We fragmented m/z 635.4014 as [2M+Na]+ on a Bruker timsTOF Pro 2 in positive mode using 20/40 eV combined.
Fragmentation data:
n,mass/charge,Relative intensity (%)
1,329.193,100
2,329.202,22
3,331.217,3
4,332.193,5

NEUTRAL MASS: 306.2056
FORMULA: C16H26N4O2
